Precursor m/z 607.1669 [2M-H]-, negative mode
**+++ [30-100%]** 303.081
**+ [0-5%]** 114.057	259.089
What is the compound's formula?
C15H16N2O3S
Which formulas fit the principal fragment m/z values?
303.081 C15H15N2O3S-
Annotated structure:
c12ccccc1nc(CCC(=O)N1CCC(C(=O)O)C1)s2
Instrument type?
Bruker timsTOF Pro 2
Collision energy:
20 eV
CCS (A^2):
236.2
